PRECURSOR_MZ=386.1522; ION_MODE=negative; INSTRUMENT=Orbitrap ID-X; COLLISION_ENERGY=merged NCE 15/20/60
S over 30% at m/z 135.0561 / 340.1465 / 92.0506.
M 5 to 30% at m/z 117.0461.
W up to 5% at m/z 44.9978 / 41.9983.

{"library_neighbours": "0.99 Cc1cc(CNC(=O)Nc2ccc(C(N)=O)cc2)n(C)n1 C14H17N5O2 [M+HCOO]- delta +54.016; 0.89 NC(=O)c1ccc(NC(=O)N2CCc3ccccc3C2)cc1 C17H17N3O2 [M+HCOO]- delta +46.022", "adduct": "[M+HCOO]-", "neutral_mass": "341.1540", "candidate_formulas": "C19H20FN3O2 (+0.1 ppm), C12H20FN9S (-1.9 ppm), C15H29Cl2NO3 (+4.5 ppm), C17H25FNO3P (-4.7 ppm); 23 CHNOPSFCl formulas within 5 ppm", "formula": "C19H20FN3O2", "neutral_losses": "CH2O2 (formic acid from the adduct) to 340.1465", "smiles": "NC(=O)c1ccc(NC(=O)N2CCCC2Cc2ccc(F)cc2)cc1"}
